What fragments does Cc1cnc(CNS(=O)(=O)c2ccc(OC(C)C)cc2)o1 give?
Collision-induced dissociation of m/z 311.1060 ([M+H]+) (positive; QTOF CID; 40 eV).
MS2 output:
HIGH, 30-100%: 93.034 [C6H5O+] 96.045 [C5H6NO+] 109.029 156.996 [C6H5O3S+] | MID, 5-30%: 121.040 | LOW, 0-5%: 141.000 [C6H5O2S+]
CCS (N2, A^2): 176.6
